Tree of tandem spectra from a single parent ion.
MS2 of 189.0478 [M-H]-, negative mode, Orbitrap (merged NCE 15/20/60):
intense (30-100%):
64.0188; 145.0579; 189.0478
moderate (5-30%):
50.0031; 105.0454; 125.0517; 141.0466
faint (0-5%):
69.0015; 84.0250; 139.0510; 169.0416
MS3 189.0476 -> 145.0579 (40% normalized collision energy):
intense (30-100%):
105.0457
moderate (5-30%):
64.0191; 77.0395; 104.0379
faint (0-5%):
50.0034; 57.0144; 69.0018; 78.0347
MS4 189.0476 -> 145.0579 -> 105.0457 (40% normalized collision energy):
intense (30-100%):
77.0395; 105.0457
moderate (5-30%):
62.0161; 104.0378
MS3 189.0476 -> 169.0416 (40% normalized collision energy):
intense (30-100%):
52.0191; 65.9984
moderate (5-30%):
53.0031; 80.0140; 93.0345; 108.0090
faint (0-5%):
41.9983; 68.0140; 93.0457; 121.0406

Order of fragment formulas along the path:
C7H7F2N2O2- -(CO2)-> C6H7F2N2- -(F2H2)-> C6H5N2-
C7H7F2N2O2- -(FH)-> C7H6FN2O2-
1. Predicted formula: C7H8F2N2O2
2. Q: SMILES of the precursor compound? Cc1nn(C)c(C(F)F)c1C(=O)O
3. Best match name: 5-(difluoromethyl)-1,3-dimethyl-1H-pyrazole-4-carboxylic acid
